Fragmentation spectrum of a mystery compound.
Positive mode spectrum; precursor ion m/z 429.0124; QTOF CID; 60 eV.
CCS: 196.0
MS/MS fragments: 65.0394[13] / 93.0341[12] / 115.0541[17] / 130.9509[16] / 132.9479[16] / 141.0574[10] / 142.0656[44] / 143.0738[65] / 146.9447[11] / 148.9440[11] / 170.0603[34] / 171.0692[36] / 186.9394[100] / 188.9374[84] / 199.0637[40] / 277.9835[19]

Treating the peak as [M+H]+ leaves a neutral of 429.0124 - 1.0073 = 428.0051 Da.
Allowing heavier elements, C16H17BrN2O5S fits at +2.3 ppm (RDBE 9).
Fragment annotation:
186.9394 C6H4BrO2+, loss of C10H14N2O3S
170.0603 C11H8NO+, loss of C5H10BrNO4S
146.9447 C4H4BrO+, loss of C12H14N2O4S
130.9509 C4H4Br+, loss of C12H14N2O5S
93.0341 C6H5O+, loss of C10H13BrN2O4S
65.0394 C5H5+, loss of C11H13BrN2O5S
Verdict: Cc1cc(Br)oc1C(=O)Nc1ccc(S(=O)(=O)N2CCOCC2)cc1 (formula C16H17BrN2O5S).
